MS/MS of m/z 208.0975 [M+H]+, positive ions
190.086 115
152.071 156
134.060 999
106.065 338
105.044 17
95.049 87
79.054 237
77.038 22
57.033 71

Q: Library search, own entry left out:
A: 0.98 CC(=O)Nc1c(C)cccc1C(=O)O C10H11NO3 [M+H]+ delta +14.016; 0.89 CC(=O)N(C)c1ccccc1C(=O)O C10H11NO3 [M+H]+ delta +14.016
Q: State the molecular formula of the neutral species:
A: C11H13NO3
Q: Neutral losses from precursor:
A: H2O (water) to 190.086
Q: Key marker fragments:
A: 77.038 = phenyl
Q: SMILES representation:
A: CCC(=O)Nc1ccc(C)cc1C(=O)O
Q: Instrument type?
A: Orbitrap ID-X
Q: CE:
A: stepped or merged NCE 15/20/60
